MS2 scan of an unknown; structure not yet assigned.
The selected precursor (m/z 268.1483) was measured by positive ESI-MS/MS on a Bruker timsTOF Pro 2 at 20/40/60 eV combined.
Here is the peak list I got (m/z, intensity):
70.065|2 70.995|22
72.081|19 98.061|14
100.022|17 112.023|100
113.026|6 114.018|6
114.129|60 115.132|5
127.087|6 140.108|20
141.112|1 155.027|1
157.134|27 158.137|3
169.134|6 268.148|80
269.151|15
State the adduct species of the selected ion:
[M+H-H2O]+
Predicted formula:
C13H23N3O2S
Can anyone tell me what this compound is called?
3-(2-hydroxy-2-methylpropyl)-1-[(2-methyl-1,3-thiazol-5-yl)methyl]-3-(propan-2-yl)urea
What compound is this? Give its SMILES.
CC(C)N(CC(C)(C)O)C(=O)NCc1cnc(C)s1
